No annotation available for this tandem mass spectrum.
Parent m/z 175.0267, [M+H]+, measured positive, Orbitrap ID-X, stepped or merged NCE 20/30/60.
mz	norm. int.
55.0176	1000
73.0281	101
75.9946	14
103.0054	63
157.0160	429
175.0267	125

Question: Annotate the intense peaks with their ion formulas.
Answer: 157.0160 C6H6ClN2O+; 103.0054 C3H4ClN2+; 73.0281 C3H5O2+; 55.0176 C3H3O+
Question: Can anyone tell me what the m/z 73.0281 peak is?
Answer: C3H5O2+
Question: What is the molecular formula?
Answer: C6H7ClN2O2
Question: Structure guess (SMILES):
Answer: O=C(O)CCn1cc(Cl)cn1
Question: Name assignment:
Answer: 3-(4-chloro-1H-pyrazol-1-yl)propanoic acid
